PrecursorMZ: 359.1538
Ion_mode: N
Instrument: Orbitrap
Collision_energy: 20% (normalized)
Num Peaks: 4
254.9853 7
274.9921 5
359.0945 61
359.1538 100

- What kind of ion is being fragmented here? [M-H]-
- What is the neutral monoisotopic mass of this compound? 360.1620
- Determine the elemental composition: C18H24N4O2S
- Structure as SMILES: NC1CCCC(C(=O)Nc2ccc3nc(N4CCOCC4)sc3c2)C1
